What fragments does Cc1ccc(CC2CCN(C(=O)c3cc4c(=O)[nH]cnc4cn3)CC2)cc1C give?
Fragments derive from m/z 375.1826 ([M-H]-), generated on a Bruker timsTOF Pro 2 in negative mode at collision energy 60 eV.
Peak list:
145.0281 ... 100
255.0885 ... 83 "C13H11N4O2-"
159.0440 ... 82
201.0417 ... 44 "C9H5N4O2-"
215.0574 ... 26 "C10H7N4O2-"
187.0624 ... 22 "C9H7N4O-"
214.0492 ... 18 "C10H6N4O2-"
172.0516 ... 14
375.1825 ... 10 "C22H23N4O2-"
199.0265 ... 7 "C9H3N4O2-"
90.0224 ... 6
